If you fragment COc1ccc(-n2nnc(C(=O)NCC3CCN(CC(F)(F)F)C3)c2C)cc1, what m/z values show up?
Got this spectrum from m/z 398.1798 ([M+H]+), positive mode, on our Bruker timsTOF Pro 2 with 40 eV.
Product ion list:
m/z (Th), Int., annotation
145.0531, 11, 
147.0687, 43, 
160.0763, 28, 
162.0921, 40, 
164.0692, 46, C7H9F3N+
166.0844, 31, C7H11F3N+
173.0479, 26, 
188.0711, 100, 
